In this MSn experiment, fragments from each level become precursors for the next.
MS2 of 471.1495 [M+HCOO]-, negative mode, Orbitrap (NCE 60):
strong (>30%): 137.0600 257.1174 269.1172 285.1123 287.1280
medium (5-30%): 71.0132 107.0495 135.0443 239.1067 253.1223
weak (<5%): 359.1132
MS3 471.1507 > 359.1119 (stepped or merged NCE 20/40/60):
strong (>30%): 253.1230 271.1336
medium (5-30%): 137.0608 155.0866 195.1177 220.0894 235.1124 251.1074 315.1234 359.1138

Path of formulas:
C21H27O12- -(C2H8O5)-> C19H19O7-
formula: C20H26O10
class: Lipids and lipid-like molecules / Prenol lipids
smiles: CC1=CC(=O)C(O)C2(C)C1CC1OC(=O)C(O)C3(O)C4(CO)OCC13C2C(O)C4O
name: yadanziolide A
reported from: Brucea javanica, Brucea mollis
